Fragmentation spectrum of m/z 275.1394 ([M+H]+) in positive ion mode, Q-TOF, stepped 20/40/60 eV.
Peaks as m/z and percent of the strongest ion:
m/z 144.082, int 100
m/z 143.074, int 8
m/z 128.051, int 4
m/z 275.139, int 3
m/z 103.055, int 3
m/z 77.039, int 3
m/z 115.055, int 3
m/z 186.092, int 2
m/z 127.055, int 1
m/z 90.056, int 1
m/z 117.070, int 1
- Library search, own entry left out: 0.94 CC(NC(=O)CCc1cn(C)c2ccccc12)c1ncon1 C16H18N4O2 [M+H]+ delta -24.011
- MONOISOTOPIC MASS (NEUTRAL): 274.1317
- Molecular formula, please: C15H18N2O3
- Assign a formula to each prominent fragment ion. 144.082 C10H10N+; 143.074 C10H9N+; 128.051 C9H6N+
- Calc. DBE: 8
- Structure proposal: Cn1cc(CCC(=O)NCCC(=O)O)c2ccccc21
